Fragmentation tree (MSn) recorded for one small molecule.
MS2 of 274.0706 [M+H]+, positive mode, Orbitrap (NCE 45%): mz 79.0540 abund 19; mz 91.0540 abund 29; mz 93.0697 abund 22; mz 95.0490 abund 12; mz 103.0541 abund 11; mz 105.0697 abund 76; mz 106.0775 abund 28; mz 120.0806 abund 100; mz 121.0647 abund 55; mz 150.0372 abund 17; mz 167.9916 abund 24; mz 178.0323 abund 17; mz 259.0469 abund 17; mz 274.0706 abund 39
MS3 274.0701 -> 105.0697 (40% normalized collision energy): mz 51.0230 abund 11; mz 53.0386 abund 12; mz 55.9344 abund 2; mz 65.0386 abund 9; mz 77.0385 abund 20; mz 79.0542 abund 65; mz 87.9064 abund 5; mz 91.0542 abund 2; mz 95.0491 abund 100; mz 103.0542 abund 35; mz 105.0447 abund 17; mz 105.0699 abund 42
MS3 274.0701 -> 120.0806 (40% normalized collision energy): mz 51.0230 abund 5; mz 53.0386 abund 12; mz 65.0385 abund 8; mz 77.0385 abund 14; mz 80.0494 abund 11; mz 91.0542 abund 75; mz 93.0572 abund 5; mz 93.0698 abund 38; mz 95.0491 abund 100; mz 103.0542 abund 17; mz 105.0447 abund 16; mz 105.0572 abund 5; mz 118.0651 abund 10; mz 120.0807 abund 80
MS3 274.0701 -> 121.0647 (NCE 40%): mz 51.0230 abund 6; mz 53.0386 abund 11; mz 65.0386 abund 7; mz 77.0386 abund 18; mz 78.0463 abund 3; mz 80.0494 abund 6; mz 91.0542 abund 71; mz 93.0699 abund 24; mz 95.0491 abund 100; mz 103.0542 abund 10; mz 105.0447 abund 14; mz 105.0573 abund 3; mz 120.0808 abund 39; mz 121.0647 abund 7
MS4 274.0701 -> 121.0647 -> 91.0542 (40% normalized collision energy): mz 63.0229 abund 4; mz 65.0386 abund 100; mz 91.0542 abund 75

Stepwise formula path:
C15H13FNOS+ -(C7H4FNOS)-> C8H9+
Q: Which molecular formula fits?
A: C15H12FNOS
Q: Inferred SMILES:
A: Cc1ccc(C)c(-n2sc3cc(F)ccc3c2=O)c1
